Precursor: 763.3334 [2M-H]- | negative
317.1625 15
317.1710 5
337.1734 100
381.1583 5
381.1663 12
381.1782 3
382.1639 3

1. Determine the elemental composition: C22H23FN2O3
2. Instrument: Bruker timsTOF Pro 2
3. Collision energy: 40 eV
4. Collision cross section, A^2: 278.3
